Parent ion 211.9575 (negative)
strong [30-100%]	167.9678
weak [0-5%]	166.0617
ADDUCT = [M-H]-
CANDIDATE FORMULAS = C7H4NO3PS (-0.8 ppm), C8H4ClNO2S (-1.6 ppm), C4H2F3N3S2 (+2.6 ppm), C5H2ClF2NO4 (+3.5 ppm)
FORMULA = C8H4ClNO2S
PRECURSOR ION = C8H3ClNO2S-
NEUTRAL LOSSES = CO2 (carbon dioxide) to 167.9678
RDBE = 7
SMILES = O=C(O)c1nsc2c(Cl)cccc12
INSTRUMENT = Orbitrap ID-X
COLLISION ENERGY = 15% (normalized)
